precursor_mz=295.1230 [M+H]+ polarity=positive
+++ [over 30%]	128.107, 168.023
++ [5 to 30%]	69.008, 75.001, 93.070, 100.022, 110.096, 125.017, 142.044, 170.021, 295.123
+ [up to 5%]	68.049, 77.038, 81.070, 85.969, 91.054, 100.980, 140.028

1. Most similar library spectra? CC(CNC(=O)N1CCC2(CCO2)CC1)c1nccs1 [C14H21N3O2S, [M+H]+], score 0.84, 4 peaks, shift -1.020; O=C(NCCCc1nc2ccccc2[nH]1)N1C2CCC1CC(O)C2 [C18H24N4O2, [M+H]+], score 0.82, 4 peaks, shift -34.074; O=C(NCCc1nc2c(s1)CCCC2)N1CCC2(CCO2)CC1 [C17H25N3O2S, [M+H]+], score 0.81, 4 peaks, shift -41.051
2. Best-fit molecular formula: C13H18N4O2S
3. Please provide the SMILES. O=C(Nc1nnc(C2CC2)s1)NC1CC2CC(O)C1C2
4. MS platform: Bruker timsTOF Pro 2
5. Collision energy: stepped 20/40/60 eV
6. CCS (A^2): 173.2
